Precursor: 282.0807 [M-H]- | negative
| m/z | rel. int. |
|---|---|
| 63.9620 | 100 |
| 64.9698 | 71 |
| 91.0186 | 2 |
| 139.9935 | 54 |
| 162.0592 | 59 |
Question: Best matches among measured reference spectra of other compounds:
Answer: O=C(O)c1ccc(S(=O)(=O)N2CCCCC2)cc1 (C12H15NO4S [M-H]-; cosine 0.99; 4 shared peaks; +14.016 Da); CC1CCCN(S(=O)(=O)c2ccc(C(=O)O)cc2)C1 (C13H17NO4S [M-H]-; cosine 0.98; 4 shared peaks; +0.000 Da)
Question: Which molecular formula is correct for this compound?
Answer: C13H17NO4S
Question: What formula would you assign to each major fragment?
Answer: 162.0592 C6H12NO2S-, 139.9935 C6H4O2S-, 64.9698 HO2S-, 63.9620 O2S-
Question: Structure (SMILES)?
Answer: CC1CCN(S(=O)(=O)c2ccc(C(=O)O)cc2)CC1
Question: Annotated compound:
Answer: 4-[(4-methylpiperidin-1-yl)sulfonyl]benzoic acid
Question: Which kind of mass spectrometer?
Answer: Orbitrap ID-X
Question: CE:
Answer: NCE 60
